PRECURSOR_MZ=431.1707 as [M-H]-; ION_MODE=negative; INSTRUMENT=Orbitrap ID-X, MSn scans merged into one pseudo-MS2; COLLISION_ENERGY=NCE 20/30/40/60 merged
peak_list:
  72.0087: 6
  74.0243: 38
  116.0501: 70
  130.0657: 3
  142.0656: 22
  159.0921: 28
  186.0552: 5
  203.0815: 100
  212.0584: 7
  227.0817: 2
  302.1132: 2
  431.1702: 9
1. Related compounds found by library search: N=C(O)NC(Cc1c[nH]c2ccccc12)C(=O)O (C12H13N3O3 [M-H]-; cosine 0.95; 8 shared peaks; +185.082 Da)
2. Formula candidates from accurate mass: C24H27ClF2N2O (0.0 ppm), C13H26F2N6O8 (-0.1 ppm), C24H32O3S2 (-3.0 ppm), C24H24N4O4 (-4.1 ppm); 85 CHNOPSFCl formulas within 5 ppm
3. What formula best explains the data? C24H24N4O4
4. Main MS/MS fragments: 212.0584 C12H8N2O2-, 203.0815 C11H11N2O2-, 186.0552 C11H8NO2-, 159.0921 C10H11N2-, 142.0656 C10H8N-, 116.0501 C8H6N-, 74.0243 C2H4NO2-, 72.0087 C2H2NO2-
5. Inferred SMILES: COc1ccc(-c2n[nH]c(C)c2CC(=O)NC(Cc2c[nH]c3ccccc23)C(=O)O)cc1
